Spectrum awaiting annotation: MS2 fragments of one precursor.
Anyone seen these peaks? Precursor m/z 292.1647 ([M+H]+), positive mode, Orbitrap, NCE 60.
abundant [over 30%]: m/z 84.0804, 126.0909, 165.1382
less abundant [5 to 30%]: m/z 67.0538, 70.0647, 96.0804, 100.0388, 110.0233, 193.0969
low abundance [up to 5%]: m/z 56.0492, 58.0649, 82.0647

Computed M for [M+H]+: 292.1647 - 1.0073 = 291.1574
The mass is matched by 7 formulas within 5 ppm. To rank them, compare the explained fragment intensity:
C9H22N7O2P +0.6 ppm, 100%
C8H18FN9O2 +2.3 ppm, 100%
C15H21N3O3 -3.0 ppm, 100%
C10H22ClN7O 0.0 ppm, 92%
Equal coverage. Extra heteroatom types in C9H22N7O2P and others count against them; C15H21N3O3 stands (-3.0 ppm, RDBE 7).
Annotated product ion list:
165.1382 C10H17N2+, loss of C5H5NO3
126.0909 C7H12NO+, loss of C8H10N2O2
110.0233 C5H4NO2+, loss of C10H18N2O
84.0804 C5H10N+, loss of C10H12N2O3
67.0538 C5H7+, loss of C10H15N3O3
Taken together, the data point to CC(=O)N(CC1CCCN1C(=O)Cc1ccon1)C1CC1 (C15H21N3O3).
